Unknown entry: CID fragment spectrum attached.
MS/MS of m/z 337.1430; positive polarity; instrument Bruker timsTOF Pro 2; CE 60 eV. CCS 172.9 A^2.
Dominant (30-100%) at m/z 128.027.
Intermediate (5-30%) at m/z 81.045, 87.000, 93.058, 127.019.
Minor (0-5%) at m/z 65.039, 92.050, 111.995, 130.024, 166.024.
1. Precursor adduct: [M+H]+
2. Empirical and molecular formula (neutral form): C16H21ClN4O2
3. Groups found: amide, pyrazole, aryl chloride
4. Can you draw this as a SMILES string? CN(Cc1cc(Cl)cn1C)C(=O)C1CCCOC1c1cn[nH]c1
5. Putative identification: (2R,3R)-N-[(4-chloro-1-methyl-1H-pyrrol-2-yl)methyl]-N-methyl-2-(1H-pyrazol-4-yl)oxane-3-carboxamide
